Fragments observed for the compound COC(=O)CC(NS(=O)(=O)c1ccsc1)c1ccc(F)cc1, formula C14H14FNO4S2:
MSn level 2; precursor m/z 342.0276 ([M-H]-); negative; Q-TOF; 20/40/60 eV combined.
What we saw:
161.9688/1.000 <C4H4NO2S2->
342.0272/0.416 <C14H13FNO4S2->
322.0216/0.189 <C14H12NO4S2->
146.9578/0.187 <C4H3O2S2->
267.9906/0.155 <C11H7FNO2S2->
73.0285/0.113 <C3H5O2->
82.9953/0.085 <C4H3S->
310.0001/0.040 <C13H9FNO3S2->
77.9645/0.036 <NO2S->
142.0297/0.029 <C9H4NO->
